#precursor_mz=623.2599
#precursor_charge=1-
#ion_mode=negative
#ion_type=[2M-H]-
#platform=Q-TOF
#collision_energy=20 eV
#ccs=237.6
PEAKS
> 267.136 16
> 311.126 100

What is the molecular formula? C15H16N6O2
Best-matching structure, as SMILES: CCn1nncc1C=Cc1cc(C(=O)O)c2c(C)nn(C)c2n1
